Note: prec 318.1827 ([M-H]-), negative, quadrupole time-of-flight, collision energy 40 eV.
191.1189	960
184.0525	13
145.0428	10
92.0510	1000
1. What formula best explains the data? C17H25N3O3
2. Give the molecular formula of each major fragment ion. 191.1189 C11H15N2O-; 92.0510 C6H6N-
3. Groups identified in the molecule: amide; tertiary amine; benzene ring; morpholine
4. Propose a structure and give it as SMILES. CC(C)CNC(=O)c1ccccc1NC(=O)CN1CCOCC1
